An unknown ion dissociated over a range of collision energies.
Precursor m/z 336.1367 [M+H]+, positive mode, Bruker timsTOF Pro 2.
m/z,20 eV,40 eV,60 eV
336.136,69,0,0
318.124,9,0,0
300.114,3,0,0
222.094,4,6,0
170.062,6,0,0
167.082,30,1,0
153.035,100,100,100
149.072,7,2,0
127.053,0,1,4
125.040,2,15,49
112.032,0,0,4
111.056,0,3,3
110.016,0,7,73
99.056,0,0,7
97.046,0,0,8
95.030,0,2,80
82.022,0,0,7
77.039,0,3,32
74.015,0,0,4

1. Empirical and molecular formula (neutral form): C16H18FN3O4
2. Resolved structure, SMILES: COc1cccc(C(=O)NC2COCC2Oc2cnn(C)c2)c1F
